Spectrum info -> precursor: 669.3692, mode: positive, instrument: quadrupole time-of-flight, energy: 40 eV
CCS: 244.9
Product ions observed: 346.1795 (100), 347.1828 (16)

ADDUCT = [2M+Na]+
FORMULA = C18H26FNO3
